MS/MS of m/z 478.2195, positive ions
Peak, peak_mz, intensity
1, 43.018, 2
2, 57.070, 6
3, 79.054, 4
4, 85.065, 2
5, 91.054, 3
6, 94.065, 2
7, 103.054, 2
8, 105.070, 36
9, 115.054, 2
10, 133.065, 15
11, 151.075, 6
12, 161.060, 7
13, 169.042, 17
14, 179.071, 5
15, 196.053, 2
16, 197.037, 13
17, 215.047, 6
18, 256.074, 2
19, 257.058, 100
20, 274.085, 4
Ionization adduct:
[M+NH4]+
MolecularFormula:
C22H33ClO8
Major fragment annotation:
257.058 C12H14ClO4+; 197.037 C10H10ClO2+; 169.042 C9H10ClO+; 133.065 C9H9O+; 105.070 C8H9+
What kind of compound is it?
Monoterpenoids
Best-matching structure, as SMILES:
CC(=O)OC1CC2C(COC(=O)CC(C)C)=COC(OC(=O)CC(C)C)C2C1(O)CCl
What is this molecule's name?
Chlorovaltrate K
Instrument:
Orbitrap ID-X
Collision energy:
merged NCE 20/30/60
